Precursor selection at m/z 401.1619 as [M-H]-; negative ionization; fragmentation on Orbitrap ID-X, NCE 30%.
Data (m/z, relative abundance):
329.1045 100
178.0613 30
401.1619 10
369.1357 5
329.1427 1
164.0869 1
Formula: C20H23FN4O4
Smiles: COCCCn1c(C(=O)Nc2ccc(C)c(F)c2)cc2c(=O)n(C)c(=O)n(C)c21
